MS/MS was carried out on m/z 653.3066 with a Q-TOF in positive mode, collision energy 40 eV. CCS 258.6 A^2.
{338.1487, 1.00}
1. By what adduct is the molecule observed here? [2M+Na]+
2. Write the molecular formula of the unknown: C17H21N3O3
